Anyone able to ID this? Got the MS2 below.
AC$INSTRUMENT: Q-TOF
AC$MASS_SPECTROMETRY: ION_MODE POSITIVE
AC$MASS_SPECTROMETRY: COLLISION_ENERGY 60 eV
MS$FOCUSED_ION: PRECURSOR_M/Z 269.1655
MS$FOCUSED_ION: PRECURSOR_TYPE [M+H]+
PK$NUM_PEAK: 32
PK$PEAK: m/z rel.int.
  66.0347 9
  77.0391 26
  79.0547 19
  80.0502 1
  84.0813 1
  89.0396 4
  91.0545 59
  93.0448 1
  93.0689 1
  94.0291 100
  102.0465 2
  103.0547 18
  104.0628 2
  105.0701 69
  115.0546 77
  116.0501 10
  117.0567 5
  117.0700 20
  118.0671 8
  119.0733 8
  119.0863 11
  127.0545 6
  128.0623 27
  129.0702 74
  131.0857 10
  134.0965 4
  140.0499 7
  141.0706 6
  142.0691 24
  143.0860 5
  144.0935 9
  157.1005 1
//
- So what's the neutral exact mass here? 268.1576
- Proposed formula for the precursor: C17H21N2O+
- Which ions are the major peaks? 129.0702 C10H9+, 115.0546 C9H7+, 105.0701 C8H9+, 94.0291 C5H4NO+, 91.0545 C7H7+
- Mass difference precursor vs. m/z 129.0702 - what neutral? C7H12N2O
- Elemental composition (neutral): C17H20N2O
- Structure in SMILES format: Cc1ccccc1C1CC(C)N(C(=O)c2ccc[nH]2)C1
- Annotated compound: 2-[2-methyl-4-(2-methylphenyl)pyrrolidine-1-carbonyl]-1H-pyrrole
